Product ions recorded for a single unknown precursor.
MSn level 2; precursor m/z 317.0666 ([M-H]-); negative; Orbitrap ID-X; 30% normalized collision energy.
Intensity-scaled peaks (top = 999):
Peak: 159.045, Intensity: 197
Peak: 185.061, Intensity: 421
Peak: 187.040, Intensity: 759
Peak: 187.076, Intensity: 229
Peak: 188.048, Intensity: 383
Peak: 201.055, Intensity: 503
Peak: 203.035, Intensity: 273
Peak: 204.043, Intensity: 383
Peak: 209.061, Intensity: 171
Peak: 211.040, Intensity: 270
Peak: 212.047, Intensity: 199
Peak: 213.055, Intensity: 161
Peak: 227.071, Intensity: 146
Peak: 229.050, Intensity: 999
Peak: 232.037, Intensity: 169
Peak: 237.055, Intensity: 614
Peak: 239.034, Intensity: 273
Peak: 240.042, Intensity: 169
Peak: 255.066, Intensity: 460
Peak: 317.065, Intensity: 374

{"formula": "C16H14O7", "rdbe": "10", "groups": "carboxylic acid; ketone; phenol; benzene ring; epoxide", "smiles": "CC1OC(CC(=O)O)CC23OC12C(=O)c1c(O)cccc1C3=O", "name": "Nanaomycin E"}
